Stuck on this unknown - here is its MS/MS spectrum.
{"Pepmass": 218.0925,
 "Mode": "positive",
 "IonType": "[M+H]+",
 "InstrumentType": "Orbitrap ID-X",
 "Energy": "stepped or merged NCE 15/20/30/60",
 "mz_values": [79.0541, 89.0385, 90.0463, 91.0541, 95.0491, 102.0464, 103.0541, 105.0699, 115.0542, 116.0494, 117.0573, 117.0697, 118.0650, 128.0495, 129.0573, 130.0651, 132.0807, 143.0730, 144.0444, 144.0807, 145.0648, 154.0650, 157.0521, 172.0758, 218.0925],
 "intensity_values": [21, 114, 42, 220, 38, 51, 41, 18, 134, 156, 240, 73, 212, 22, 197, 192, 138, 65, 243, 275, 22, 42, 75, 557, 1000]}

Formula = C11H11N3O2
Smiles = CCc1ccccc1-n1cc(C(=O)O)nn1
